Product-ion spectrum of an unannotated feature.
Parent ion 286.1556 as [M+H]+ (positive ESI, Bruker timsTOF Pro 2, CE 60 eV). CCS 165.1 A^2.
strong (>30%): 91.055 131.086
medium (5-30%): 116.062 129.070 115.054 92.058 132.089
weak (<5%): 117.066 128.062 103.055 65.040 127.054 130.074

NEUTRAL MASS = 285.1477
PRECURSOR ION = C16H20N3O2+
FORMULA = C16H19N3O2
GROUPS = amide; benzene ring
NAME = N-[1-(3-methyl-1,2,4-oxadiazol-5-yl)ethyl]-1,2,3,4-tetrahydronaphthalene-1-carboxamide
SMILES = Cc1noc(C(C)NC(=O)C2CCCc3ccccc32)n1
